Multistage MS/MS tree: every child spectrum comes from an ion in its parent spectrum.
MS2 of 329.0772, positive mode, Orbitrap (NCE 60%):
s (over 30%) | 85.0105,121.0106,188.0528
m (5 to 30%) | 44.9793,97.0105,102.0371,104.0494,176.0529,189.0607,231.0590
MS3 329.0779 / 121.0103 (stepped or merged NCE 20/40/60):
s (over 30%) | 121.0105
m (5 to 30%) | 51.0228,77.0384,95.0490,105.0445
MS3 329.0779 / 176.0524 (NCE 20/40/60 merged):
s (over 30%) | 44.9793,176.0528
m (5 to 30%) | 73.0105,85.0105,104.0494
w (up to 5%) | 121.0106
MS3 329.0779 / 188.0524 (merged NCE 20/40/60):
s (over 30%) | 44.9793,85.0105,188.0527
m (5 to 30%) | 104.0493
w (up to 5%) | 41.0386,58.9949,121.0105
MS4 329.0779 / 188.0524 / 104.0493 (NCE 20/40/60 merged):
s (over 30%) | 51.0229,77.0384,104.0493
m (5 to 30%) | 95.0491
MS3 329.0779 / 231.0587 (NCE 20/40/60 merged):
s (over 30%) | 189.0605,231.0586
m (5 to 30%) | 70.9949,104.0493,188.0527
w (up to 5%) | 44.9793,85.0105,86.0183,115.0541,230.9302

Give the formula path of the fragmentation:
C17H17N2OS2+, minus C7H7NOS gives C10H10NS+
C17H17N2OS2+, minus C6H7NOS gives C11H10NS+
C17H17N2OS2+, minus C5H6S gives C12H11N2OS+
ADDUCT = [M+H]+
FORMULA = C17H16N2OS2
SMILES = Cc1nc(-c2ccccc2)sc1CNC(=O)Cc1cccs1
